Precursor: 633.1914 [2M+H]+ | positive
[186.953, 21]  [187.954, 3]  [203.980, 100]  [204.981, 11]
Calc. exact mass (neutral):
316.0915
What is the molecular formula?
C13H20N2O3S2
Elemental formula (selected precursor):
C26H41N4O6S4+
Identify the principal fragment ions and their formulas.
203.980 C6H6NO3S2+, 186.953 C6H3O3S2+
What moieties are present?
amide; sulfonamide; thiophene
Deduced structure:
Cc1sc(C(=O)N(CC(C)C)C2CC2)cc1S(N)(=O)=O
Name:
N-cyclopropyl-5-methyl-N-(2-methylpropyl)-4-sulfamoylthiophene-2-carboxamide
Instrument:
Bruker timsTOF Pro 2
Collision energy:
60 eV
Collision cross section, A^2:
231.7
